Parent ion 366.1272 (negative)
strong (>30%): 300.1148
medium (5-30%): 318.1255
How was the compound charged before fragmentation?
[M+HCOO]-
Which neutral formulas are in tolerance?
C16H17F2N3O2 (+0.4 ppm), C19H19N3S (-3.0 ppm), C13H18F3N3O3 (-3.2 ppm); 22 CHNOPSFCl formulas within 5 ppm
Molecular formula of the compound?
C16H17F2N3O2
Structural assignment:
C1COCCC1(C(=O)Nc1cnn(C)c1)c1ccc(F)cc1F
Which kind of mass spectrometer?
Orbitrap ID-X
CE:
NCE 20%
